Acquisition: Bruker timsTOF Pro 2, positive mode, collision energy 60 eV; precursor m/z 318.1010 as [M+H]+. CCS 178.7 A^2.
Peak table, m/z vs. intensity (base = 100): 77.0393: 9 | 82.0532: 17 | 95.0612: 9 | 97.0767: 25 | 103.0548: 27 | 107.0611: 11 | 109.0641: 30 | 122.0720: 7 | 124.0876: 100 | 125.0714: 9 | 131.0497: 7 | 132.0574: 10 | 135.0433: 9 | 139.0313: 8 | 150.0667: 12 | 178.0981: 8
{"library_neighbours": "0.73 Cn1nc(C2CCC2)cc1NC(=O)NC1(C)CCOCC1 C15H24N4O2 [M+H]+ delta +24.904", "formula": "C16H16ClN3O2", "groups": "amide; benzene ring; pyrimidine; aryl chloride", "smiles": "CCc1ncc(NC(=O)C2COc3ccc(Cl)cc3C2)cn1", "name": "6-chloro-N-(2-ethylpyrimidin-5-yl)-3,4-dihydro-2H-1-benzopyran-3-carboxamide"}
